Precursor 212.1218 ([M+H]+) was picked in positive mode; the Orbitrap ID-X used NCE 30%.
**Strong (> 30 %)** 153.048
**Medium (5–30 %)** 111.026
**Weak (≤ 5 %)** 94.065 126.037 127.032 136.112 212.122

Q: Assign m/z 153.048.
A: C7H9N2S+
Q: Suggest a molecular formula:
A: C10H17N3S
Q: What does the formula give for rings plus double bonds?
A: 4
Q: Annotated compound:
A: pramipexole
Q: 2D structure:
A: C1c2sc(N)nc2CCC1NCCC
